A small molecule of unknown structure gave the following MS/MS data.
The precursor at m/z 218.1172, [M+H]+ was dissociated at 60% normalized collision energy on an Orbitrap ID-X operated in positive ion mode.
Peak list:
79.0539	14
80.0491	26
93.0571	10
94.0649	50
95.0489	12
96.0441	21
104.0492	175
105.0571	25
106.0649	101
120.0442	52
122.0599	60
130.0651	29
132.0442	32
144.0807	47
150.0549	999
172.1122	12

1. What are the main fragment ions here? 150.0549 C8H8NO2+; 106.0649 C7H8N+; 104.0492 C7H6N+
2. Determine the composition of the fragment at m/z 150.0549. C8H8NO2+
3. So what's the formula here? C13H15NO2
4. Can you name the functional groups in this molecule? carboxylic acid, pyridine
5. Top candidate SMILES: C1CC2(C1)CC(C(=O)O)(c1cccnc1)C2
